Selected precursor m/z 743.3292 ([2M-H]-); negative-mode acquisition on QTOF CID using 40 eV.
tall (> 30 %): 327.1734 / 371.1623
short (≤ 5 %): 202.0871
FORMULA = C20H24N2O5
GROUPS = carboxylic acid; amide; imide; benzene ring; piperidine
NAME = 1-(2-butyl-1,3-dioxo-2,3-dihydro-1H-isoindole-5-carbonyl)-6-methylpiperidine-3-carboxylic acid
SMILES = C1CC(C(=O)O)CN(C(=O)c2ccc3c(c2)C(=O)N(CCCC)C3=O)C1C
